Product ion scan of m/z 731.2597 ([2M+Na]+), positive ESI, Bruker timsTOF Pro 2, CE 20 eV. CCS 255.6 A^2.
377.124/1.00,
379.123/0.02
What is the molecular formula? C17H23ClN2O4
